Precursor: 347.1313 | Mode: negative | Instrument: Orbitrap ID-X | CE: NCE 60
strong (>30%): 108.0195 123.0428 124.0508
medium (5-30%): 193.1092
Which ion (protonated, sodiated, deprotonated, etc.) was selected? [M-H]-. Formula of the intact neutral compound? C17H18F2N4O2. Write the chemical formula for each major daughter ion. 124.0508 C5H6N3O-, 123.0428 C5H5N3O-, 108.0195 C4H2N3O-. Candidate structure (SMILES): CC(=O)Nc1cnn(C2CCN(C(=O)Cc3ccc(F)cc3F)C2)c1.
